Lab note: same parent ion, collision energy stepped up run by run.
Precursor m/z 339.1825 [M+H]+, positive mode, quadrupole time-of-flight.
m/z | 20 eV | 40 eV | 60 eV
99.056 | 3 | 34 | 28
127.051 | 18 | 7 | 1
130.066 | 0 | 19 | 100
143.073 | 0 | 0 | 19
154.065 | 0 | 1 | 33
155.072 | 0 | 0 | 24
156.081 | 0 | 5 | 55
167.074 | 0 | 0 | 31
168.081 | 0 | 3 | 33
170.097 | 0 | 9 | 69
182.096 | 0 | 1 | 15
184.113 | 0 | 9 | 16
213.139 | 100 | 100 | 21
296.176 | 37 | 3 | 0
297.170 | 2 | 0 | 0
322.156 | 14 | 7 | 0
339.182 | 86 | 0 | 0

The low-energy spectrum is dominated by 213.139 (C14H17N2+), the high-energy spectrum by 130.066 (C9H8N+).
Neutral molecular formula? C19H22N4O2. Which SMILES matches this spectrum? c1ccc2nccc(C3CCN(C(=O)C4(NC(N)=O)CC4)CC3)c2c1.
